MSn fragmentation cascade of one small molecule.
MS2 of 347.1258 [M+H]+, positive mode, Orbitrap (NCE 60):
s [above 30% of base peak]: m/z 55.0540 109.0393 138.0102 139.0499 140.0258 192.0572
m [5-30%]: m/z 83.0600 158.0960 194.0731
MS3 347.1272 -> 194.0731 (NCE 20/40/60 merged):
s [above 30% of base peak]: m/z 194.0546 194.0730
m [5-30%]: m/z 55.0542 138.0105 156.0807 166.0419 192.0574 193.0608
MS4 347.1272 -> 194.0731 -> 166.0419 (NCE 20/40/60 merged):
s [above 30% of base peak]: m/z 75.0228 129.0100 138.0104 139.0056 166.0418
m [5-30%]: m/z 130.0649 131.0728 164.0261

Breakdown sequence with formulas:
C17H20ClN4O2+ -(C6H7N3O2)-> C11H13ClN+ -(C2H4)-> C9H9ClN+
Predicted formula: C17H19ClN4O2
Proposed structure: c1cc(N2CCC(CNC(=O)c3ccnc(OC)n3)C2)ccc1Cl
